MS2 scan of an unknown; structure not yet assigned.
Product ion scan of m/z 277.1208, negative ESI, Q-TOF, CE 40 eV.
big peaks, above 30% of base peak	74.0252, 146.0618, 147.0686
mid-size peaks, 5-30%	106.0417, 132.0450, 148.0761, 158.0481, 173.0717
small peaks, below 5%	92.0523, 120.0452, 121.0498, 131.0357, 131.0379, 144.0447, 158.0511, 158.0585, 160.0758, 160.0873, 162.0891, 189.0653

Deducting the [M-H]- adduct from the precursor gives 277.1208 + 1.0073 = 278.1281 Da.
10 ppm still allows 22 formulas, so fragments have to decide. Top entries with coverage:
C11H19FN2O5 +1.0 ppm, 70%
C14H18N2O4 +5.1 ppm, 99%
C14H19ClN4 -6.3 ppm, 65%
C11H22N2O4S -7.0 ppm, 69%
C8H19N6O3P +8.8 ppm, 70%
C14H18N2O4 accounts for the largest share of fragment intensity and is selected (+5.1 ppm, RDBE 7).
Key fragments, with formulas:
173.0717 C10H9N2O-, loss of C4H8O3
147.0686 C9H9NO-, loss of C5H8NO3
146.0618 C9H8NO-, loss of C5H9NO3
132.0450 C8H6NO-, loss of C6H11NO3
74.0252 C2H4NO2-, loss of C12H13NO2; glycinate
Best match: COc1cccc2c1N(CC(=O)NCC(=O)O)CCC2 [C14H18N2O4]
